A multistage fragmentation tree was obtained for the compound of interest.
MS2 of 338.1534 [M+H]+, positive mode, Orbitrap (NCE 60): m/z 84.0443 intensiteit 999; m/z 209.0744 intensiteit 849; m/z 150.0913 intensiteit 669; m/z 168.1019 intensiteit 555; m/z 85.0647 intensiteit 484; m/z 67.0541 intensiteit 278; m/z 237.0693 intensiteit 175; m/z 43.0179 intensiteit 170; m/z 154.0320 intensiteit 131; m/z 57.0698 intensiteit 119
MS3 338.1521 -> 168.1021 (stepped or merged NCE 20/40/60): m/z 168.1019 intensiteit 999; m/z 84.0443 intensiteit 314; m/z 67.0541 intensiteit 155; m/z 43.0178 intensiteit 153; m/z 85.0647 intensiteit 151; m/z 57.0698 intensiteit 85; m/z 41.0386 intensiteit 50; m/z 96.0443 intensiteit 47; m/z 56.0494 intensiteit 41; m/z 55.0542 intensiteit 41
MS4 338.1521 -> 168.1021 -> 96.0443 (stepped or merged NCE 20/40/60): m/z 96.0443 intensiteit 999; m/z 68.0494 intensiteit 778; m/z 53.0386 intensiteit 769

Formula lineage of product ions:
C16H24N3O3S+ -(C7H10N2OS)-> C9H14NO2+ -(C4H8O)-> C5H6NO+
Chemical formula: C16H23N3O3S. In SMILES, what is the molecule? CC(C)c1cc(=O)n2c(n1)SCC2CC(=O)NCC1CCCO1.
